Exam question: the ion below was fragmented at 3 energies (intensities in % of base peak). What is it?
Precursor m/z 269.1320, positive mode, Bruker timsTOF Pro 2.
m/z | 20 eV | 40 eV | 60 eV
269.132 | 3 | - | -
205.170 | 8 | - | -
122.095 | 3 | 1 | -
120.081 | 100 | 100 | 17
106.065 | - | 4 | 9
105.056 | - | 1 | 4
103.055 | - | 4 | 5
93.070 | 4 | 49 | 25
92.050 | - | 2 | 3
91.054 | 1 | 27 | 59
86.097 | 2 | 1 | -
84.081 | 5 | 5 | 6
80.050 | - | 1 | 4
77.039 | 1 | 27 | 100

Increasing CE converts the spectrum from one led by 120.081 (C8H10N+) to one led by 77.039 (C6H5+).
Ion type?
[M+H]+
MolecularFormula:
C13H20N2O2S
Suggested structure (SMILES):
Cc1ccc(NS(=O)(=O)N2CCCCC2)cc1C
